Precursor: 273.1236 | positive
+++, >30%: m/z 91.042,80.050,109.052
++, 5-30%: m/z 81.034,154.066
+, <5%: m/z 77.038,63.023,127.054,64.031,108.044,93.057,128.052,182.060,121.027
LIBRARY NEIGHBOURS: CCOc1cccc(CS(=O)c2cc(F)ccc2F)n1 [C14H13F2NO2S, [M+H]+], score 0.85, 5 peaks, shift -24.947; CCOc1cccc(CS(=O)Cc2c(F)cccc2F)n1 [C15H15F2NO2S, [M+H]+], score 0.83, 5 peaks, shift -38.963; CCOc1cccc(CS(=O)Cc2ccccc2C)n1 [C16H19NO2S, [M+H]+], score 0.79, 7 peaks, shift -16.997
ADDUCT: [M+H]+
CANDIDATE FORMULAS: C15H16N2O3 (+0.8 ppm), C8H22ClN4O2P (-2.1 ppm), C9H22Cl2N4O (-2.7 ppm); 28 CHNOPSFCl formulas within 10 ppm
FORMULA: C15H16N2O3
FRAGMENTS: 109.052 C6H7NO+, 91.042 C6H5N+, 80.050 C5H6N+
DIAGNOSTIC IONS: 77.038 = phenyl
SMILES: CCOc1cccc(COc2ccc(C(N)=O)cc2)n1
NAME: 4-[(6-ethoxypyridin-2-yl)methoxy]benzamide
INSTRUMENT: Bruker timsTOF Pro 2
COLLISION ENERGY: 60 eV
CCS: 167.7
